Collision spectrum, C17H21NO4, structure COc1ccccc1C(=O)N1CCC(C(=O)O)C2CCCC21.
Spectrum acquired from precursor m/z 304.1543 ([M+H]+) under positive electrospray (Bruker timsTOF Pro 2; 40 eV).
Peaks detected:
77.039|12, 79.054|3, 92.026|2, 135.045|100
CCS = 168.5
